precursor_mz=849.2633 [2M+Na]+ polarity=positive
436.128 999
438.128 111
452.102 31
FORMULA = C19H22F3N3O2S
INSTRUMENT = Bruker timsTOF Pro 2
COLLISION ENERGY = 20 eV
CCS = 274.7
